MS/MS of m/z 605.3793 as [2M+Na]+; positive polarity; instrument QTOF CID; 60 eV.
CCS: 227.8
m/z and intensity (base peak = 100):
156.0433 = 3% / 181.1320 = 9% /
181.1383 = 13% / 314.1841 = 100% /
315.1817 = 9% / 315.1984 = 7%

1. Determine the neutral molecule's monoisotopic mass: 291.1947
2. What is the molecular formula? C16H25N3O2
3. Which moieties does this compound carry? amide, methoxy, tertiary amine, pyridine, pyrrolidine
4. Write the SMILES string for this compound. COC1CC(CN(C)C(=O)Cc2ccc(C)nc2)N(C)C1
